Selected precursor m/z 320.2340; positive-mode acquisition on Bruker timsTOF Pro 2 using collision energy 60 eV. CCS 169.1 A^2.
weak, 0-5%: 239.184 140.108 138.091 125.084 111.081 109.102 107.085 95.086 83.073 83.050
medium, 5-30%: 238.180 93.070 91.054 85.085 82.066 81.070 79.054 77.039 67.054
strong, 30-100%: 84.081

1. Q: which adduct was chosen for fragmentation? [M+H]+
2. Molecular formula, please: C18H29N3O2
3. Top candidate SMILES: Cc1nccn1CC1CCCN1C(=O)CCCC1CCOCC1
